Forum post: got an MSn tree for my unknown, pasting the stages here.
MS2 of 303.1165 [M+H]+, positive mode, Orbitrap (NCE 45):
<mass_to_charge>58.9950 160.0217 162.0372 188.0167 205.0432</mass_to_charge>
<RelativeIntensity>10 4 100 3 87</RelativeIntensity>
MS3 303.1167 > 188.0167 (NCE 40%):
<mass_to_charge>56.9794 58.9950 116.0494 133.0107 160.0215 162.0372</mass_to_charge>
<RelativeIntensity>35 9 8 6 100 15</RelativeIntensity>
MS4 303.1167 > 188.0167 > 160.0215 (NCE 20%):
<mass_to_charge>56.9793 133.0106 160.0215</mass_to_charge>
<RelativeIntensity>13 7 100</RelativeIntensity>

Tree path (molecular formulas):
C16H19N2O2S+ -(C6H13NO)-> C10H6NOS+ -(CO)-> C9H6NS+
1. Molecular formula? C16H18N2O2S
2. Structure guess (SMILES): CC1(NC(=O)c2cnc(-c3ccccc3)s2)CCOCC1
